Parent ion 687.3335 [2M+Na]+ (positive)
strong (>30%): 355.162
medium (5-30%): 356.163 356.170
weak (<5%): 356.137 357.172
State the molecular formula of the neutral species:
C16H23F3N2O2
MS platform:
Bruker timsTOF Pro 2
Collision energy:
stepped 20/40/60 eV
Collision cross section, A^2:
250.3
